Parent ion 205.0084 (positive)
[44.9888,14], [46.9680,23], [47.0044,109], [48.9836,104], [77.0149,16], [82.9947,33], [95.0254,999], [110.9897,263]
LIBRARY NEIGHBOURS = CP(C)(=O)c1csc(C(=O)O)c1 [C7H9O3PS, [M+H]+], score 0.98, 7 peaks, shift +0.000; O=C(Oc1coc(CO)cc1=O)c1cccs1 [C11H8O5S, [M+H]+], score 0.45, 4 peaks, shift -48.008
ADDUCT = [M+H]+
FORMULA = C7H9O3PS
SMILES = CP(C)(=O)c1ccc(C(=O)O)s1
INSTRUMENT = Orbitrap ID-X
COLLISION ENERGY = 60% (normalized)
